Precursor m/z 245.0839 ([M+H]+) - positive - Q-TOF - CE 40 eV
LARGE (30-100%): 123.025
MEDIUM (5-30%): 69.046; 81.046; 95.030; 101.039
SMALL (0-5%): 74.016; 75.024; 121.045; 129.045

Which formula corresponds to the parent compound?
C12H9FN4O
Q: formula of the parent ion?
C12H10FN4O+
Q: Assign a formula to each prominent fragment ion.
95.030 C6H4F+, 69.046 C3H5N2+
SMILES:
Fc1ccccc1-c1nnc(Cn2ccnc2)o1
